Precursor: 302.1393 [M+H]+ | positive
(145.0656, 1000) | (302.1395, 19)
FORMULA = C17H19NO4
GROUPS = carboxylic acid; tertiary amine; benzene ring; pyrrolidine; furan
SMILES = Cc1ccc2oc(CN3CC4COCC4(C(=O)O)C3)cc2c1
INSTRUMENT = Bruker timsTOF Pro 2
COLLISION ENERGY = 20 eV
CCS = 173.8
